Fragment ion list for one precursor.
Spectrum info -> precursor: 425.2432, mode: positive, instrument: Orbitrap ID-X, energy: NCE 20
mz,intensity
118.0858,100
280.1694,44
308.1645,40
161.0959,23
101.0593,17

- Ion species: [M+H]+
- Suggest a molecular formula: C25H32N2O4
- Any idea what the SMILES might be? COC(=O)CCCNC(=O)C(Cc1ccccc1)NC(=O)c1ccc(C(C)(C)C)cc1
